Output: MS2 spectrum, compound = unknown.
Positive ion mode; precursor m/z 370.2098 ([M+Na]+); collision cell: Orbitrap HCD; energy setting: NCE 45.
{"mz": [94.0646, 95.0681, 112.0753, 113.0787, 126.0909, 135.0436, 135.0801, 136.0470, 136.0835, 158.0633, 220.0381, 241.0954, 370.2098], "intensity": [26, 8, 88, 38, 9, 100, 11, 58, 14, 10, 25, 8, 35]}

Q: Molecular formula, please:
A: C19H29N3O3
Q: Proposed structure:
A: CCN(CC)C(=O)CN1CCCN(C(=O)c2ccccc2OC)CC1
